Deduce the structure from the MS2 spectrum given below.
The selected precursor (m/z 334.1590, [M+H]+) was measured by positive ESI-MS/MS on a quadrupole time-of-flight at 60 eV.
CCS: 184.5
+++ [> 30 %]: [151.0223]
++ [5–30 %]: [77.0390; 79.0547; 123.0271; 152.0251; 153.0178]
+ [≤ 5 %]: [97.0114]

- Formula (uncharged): C17H23N3O2S
- Molecular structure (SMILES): CC(C)(C)c1nc(C(C)(C)NC(=O)c2cc3c(s2)CCC3)no1
